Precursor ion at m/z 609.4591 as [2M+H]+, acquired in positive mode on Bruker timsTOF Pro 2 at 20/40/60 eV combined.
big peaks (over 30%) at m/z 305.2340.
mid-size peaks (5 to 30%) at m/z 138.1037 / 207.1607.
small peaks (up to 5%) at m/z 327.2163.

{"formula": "C17H28N4O", "groups": "amide, pyrrolidine", "smiles": "CC(C)CCC(=O)N1CCCC1c1nnc2n1CCCCC2", "name": "4-methyl-1-(2-{5H,6H,7H,8H,9H-[1,2,4]triazolo[4,3-a]azepin-3-yl}pyrrolidin-1-yl)pentan-1-one"}
